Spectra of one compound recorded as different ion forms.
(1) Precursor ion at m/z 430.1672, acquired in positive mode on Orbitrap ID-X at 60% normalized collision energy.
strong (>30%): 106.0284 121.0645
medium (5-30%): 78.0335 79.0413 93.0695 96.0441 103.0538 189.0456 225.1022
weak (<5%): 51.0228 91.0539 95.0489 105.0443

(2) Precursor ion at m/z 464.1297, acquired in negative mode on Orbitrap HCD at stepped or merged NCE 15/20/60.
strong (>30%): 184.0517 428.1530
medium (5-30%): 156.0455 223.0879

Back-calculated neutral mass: 429.1599 from 430.1672 as [M+H]+, 429.1603 from 464.1297 as [M+Cl]-.
formula: C24H20FN5O2
fragments: from the [M+Cl]- precursor, 428.1530 C24H19FN5O2-, 223.0879 C14H11N2O-, 184.0517 C10H6N3O-, 156.0455 C10H6NO-
smiles: CC(NC(=O)c1cn[nH]c1-c1ccccc1F)c1ccc(NC(=O)c2ccncc2)cc1
